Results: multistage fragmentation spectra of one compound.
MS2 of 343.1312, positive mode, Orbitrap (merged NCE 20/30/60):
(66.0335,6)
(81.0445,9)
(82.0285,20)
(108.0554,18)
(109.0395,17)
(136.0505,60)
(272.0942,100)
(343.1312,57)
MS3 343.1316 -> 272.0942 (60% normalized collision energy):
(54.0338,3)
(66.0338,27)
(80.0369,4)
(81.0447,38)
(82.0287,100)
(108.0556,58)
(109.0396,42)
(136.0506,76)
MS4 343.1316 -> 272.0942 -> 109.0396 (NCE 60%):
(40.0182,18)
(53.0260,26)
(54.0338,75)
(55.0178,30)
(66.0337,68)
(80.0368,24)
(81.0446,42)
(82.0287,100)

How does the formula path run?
C16H16FN6O2+ -(C3H5NO)-> C13H11FN5O+
1. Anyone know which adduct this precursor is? [M+H]+
2. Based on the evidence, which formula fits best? C16H15FN6O2
3. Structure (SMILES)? CNC(=O)CN(C)c1ncncc1-c1nc(-c2ccccc2F)no1
